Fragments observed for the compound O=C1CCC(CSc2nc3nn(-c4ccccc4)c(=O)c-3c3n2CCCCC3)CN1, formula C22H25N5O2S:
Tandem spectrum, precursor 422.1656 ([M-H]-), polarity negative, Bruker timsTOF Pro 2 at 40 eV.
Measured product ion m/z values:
data:
  131.050: 4
  144.048: 3  # C6H10NOS-
  224.070: 3
  225.077: 4  # C12H9N4O-
  241.020: 14  # C11H5N4OS-
  251.094: 7  # C14H11N4O-
  277.109: 8  # C16H13N4O-
  279.126: 100  # C16H15N4O-
  282.058: 5
  310.090: 12
  311.098: 28  # C16H15N4OS-
  422.167: 4  # C22H24N5O2S-
CCS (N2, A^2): 211.2
